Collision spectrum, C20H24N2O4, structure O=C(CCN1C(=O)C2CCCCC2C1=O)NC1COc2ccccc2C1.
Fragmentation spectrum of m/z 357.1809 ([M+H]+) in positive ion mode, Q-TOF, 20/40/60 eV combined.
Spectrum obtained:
Abundant [> 30 %]: 166.087 [C9H12NO2+], 208.097 [C11H14NO3+], 357.181 [C20H25N2O4+] | Less abundant [5–30 %]: 81.070 [C6H9+], 95.049 [C6H7O+], 105.070 [C8H9+], 133.065 [C9H9O+], 154.087 [C8H12NO2+], 180.103 [C10H14NO2+] | Low abundance [≤ 5 %]: 95.085 [C7H11+], 150.092 [C9H12NO+], 204.102 [C12H14NO2+]
